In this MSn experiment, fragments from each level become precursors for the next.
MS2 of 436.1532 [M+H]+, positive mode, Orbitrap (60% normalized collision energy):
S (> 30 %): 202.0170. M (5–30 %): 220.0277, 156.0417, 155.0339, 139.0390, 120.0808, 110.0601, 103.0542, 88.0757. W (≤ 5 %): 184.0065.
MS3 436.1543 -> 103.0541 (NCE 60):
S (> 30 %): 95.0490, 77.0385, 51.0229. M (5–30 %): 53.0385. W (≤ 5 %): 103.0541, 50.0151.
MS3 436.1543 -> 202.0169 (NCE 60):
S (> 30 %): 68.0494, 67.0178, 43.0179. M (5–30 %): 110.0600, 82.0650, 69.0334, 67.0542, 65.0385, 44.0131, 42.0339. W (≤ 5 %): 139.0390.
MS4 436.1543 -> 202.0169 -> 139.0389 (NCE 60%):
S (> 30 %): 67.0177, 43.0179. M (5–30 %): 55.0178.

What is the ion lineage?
C20H26N3O6S+ -(C12H19N3O6S)-> C8H7+
C20H26N3O6S+ -(C13H18N2O2)-> C7H8NO4S+
Q: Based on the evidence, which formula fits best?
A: C20H25N3O6S
Q: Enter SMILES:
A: O=C(C(CNC(=O)c1c(C)oc(C)c1S(N)(=O)=O)c1ccccc1)N1CCOCC1
